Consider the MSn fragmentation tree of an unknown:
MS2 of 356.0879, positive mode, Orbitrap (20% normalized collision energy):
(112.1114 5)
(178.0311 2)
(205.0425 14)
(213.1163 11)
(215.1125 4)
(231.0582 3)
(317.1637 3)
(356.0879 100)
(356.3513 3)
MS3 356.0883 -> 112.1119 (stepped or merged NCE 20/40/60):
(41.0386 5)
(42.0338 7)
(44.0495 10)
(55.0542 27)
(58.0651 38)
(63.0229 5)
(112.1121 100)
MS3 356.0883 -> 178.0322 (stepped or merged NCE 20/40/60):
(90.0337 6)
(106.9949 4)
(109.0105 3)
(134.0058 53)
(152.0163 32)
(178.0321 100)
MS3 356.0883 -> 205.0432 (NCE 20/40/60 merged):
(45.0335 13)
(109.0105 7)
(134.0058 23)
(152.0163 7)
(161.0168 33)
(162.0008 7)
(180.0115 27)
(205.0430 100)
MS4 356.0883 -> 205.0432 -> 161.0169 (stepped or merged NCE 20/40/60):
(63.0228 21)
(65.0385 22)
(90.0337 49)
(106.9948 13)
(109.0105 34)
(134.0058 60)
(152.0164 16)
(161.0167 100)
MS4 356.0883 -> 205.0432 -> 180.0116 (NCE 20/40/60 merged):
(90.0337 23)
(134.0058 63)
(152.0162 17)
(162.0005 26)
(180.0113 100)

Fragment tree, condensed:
C18H18N3OS2+ -(C9H10N2S)-> C9H8NOS+
C18H18N3OS2+ -(C8H9NS)-> C10H9N2OS+ -(C2H4O)-> C8H5N2S+
Adduct	[M+H-H2O]+
Formula	C18H19N3O2S2
Smiles	O=C(c1nc2ccccc2s1)N1CCN(CC(O)c2cccs2)CC1
